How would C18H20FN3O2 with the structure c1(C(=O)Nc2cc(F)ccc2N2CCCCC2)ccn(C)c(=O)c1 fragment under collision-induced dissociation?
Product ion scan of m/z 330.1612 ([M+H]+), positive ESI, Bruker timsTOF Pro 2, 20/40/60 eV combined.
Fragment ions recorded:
**s > 30 %** 330.1621 [C18H21FN3O2+]
**m 5–30 %** 80.0500 [C5H6N+],108.0449 [C6H6NO+],136.0403 [C7H6NO2+],137.0500 [C7H6FN2+],189.0828 [C11H10FN2+],191.0984 [C11H12FN2+],193.1137 [C11H14FN2+],312.1509 [C18H19FN3O+]
**w ≤ 5 %** 78.0341 [C5H4N+],148.0564 [C9H7FN+],165.0828 [C9H10FN2+]
